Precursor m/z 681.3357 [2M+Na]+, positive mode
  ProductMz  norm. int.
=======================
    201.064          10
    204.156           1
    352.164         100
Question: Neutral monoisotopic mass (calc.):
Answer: 329.1739
Question: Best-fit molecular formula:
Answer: C18H23N3O3
Question: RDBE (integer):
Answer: 9
Question: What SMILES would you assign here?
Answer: COc1cc(C)ccc1CNC(=O)c1c(C)nc(C(C)C)[nH]c1=O
Question: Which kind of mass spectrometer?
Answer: Bruker timsTOF Pro 2
Question: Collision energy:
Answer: 40 eV
Question: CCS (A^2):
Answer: 264.8
